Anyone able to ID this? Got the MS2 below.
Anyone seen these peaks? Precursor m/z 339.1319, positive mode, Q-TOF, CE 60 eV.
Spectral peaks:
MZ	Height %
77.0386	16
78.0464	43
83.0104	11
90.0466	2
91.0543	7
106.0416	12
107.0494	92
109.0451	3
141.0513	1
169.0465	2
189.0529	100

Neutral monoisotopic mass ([M+H]+): 339.1319 - 1.0073 = 338.1246 Da
Taking C17H17F3N2O2 from the 72 candidates at 10 ppm (+1.2 ppm error, RDBE 9).
Peak-by-peak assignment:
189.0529 C9H8F3O+, loss of C8H10N2O
107.0494 C7H7O+, loss of C10H11F3N2O; hydroxybenzyl
106.0416 C7H6O+, loss of C10H12F3N2O
91.0543 C7H7+, loss of C10H11F3N2O2; benzyl/tropylium
83.0104 C2H2F3+, loss of C15H16N2O2
78.0464 C6H6+, loss of C11H12F3N2O2
77.0386 C6H5+, loss of C11H13F3N2O2; phenyl
Assigned: 2-phenyl-2-({[4-(2,2,2-trifluoroethoxy)phenyl]methyl}amino)acetamide / C17H17F3N2O2 / NC(=O)C(NCc1ccc(OCC(F)(F)F)cc1)c1ccccc1
